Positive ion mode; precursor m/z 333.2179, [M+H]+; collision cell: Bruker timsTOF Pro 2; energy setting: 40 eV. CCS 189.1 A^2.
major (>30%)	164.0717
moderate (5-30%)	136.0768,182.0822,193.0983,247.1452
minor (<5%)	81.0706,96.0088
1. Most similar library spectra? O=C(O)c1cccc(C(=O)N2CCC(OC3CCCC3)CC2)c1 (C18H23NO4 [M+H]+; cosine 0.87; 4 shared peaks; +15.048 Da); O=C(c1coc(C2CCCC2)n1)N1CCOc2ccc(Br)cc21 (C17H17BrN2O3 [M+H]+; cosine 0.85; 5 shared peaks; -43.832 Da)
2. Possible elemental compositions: C19H28N2O3 (+1.9 ppm), C17H27F3N2O (+9.3 ppm), C16H29F5O (-9.7 ppm); 19 CHNOPSFCl formulas within 10 ppm
3. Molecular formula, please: C19H28N2O3
4. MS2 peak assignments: 247.1452 C14H19N2O2+; 193.0983 C10H13N2O2+; 164.0717 C9H10NO2+; 136.0768 C8H10NO+; 81.0706 C6H9+
5. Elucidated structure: O=C(c1coc(C2CCCC2)n1)N1CCC(OC2CCCC2)CC1
